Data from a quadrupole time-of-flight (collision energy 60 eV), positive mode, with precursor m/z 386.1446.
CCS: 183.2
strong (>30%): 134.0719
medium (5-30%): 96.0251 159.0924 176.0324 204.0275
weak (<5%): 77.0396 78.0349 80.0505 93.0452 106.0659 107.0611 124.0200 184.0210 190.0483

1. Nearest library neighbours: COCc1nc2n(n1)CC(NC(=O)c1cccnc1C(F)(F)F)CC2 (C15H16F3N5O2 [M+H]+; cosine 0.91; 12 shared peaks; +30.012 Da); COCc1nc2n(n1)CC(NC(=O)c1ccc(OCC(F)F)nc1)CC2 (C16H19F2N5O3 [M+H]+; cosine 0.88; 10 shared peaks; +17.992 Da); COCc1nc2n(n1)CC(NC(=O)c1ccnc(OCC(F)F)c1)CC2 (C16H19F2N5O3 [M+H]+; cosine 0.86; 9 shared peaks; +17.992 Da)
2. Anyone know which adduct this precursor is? [M+H]+
3. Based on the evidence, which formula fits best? C16H18F3N5O3
4. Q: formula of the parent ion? C16H19F3N5O3+
5. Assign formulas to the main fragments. 204.0275 C8H5F3NO2+, 176.0324 C7H5F3NO+
6. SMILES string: COCc1nc2n(n1)CC(NC(=O)c1cccnc1OCC(F)(F)F)CC2
